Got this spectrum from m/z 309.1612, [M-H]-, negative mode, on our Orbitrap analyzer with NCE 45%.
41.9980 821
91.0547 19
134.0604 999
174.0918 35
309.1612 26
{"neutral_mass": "310.1681", "formula": "C19H22N2O2", "precursor_ion": "C19H21N2O2-", "rdbe": "10", "smiles": "Cc1ccccc1C(=O)NCC(C)NC(=O)c1ccccc1C"}
